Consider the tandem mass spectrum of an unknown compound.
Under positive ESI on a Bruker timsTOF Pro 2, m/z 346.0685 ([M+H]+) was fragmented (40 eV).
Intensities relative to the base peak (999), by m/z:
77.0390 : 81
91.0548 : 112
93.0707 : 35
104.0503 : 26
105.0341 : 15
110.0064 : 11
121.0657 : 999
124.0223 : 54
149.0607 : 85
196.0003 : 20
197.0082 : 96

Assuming [M+H]+, what neutral mass results? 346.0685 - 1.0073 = 345.0612 Da.
formula_candidates=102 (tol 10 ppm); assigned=C16H15N3O2S2; error=+1.9 ppm; rdbe=11
So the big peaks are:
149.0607 C9H9O2+, loss of C7H7N3S2
121.0657 C8H9O+, loss of C8H7N3OS2
93.0707 C7H9+, loss of C9H7N3O2S2
91.0548 C7H7+, loss of C9H9N3O2S2; benzyl/tropylium
77.0390 C6H5+, loss of C10H11N3O2S2; phenyl
Record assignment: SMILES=COC(=O)C(Sc1nnc(-c2cccs2)n1C)c1ccccc1; formula=C16H15N3O2S2
